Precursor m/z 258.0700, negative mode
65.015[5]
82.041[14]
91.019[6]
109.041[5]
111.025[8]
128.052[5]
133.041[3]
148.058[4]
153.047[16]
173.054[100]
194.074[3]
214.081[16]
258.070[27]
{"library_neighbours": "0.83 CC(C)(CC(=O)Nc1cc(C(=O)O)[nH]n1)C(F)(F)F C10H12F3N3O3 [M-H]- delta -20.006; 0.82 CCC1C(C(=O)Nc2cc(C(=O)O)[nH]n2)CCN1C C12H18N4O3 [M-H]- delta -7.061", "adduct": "[M-H]-", "neutral_mass": "259.0768", "candidate_formulas": "C10H11F2N3O3 (+1.7 ppm), C14H14NO2P (+4.1 ppm), C12H18ClNOS (-9.6 ppm); 24 CHNOPSFCl formulas within 10 ppm", "formula": "C10H11F2N3O3", "fragments": "214.081 C9H10F2N3O-, 148.058 C6H8F2NO-, 128.052 C6H7FNO-, 111.025 C6H4FO-, 109.041 C5H5N2O-, 91.019 C6H3O-, 82.041 C3H4N3-, 65.015 C3HN2-", "smiles": "O=C(CC1CC(F)(F)C1)Nc1cc(C(=O)O)[nH]n1", "instrument": "Bruker timsTOF Pro 2", "collision_energy": "stepped 20/40/60 eV", "ccs": "152.4"}
